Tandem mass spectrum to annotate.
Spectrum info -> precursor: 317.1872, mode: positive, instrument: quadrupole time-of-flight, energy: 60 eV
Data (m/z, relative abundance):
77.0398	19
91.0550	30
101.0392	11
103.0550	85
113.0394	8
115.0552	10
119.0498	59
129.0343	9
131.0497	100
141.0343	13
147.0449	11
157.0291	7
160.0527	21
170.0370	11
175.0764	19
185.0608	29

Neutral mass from [M+H]+: 317.1872 - 1.0073 = 316.1799 Da.
Accurate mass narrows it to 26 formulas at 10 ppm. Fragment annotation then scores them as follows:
C18H24N2O3 +3.9 ppm, 96%
C11H21FN8O2 +8.8 ppm, 57%
C23H24O -8.8 ppm, 73%
The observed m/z 185.0608 matches C12H9O2+, which is contained in C18H24N2O3 and absent from C23H24O.
Selected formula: C18H24N2O3 (error +3.9 ppm, RDBE 8).
Fragment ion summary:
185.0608 C12H9O2+, loss of C6H16N2O
131.0497 C9H7O+, loss of C9H18N2O2
119.0498 C8H7O+, loss of C10H18N2O2
103.0550 C8H7+, loss of C10H18N2O3
91.0550 C7H7+, loss of C11H18N2O3; benzyl/tropylium
Conclusion: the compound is CC1CN(C(=O)C2CC2c2ccc3c(c2)OCCO3)CC(C)N1, formula C18H24N2O3.
